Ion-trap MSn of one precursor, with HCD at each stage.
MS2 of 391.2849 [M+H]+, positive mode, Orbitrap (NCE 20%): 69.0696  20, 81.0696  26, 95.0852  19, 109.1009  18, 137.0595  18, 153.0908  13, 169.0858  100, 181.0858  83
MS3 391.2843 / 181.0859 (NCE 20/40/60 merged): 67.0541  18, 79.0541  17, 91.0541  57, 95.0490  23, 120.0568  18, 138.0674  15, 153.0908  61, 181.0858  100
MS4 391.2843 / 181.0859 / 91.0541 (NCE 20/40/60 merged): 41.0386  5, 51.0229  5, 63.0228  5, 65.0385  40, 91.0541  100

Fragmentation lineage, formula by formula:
C24H39O4+, minus C14H26O gives C10H13O3+, minus C3H6O3 gives C7H7+
Question: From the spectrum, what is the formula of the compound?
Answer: C24H38O4
Question: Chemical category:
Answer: Prenol lipids
Question: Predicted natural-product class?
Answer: Terpenoids; Meroterpenoids; Prenyl quinone meroterpenoids
Question: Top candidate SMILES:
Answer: C(CC1C(C)C(=O)C(OC)=C(OC)C1O)=C(C)CCC=C(C)CCC=C(C)C
Question: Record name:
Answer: antroquinonol
